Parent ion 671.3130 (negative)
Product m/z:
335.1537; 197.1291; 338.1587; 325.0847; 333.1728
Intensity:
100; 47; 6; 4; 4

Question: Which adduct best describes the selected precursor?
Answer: [2M-H]-
Question: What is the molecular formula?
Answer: C18H25ClN2O2
Question: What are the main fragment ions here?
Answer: 335.1537 C18H24ClN2O2-; 197.1291 C10H17N2O2-
Question: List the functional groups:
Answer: urea; benzene ring; aryl chloride
Question: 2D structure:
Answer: O=C(NCCc1cccc(Cl)c1)NC1CCCC12CCOCC2
Question: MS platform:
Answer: Bruker timsTOF Pro 2
Question: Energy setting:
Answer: 20 eV
Question: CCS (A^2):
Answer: 258.3
